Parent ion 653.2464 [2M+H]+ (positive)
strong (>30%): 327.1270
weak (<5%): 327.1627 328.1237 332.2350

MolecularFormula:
C14H16F2N4O3
Instrument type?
Bruker timsTOF Pro 2
Which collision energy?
20 eV
CCS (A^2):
246.3
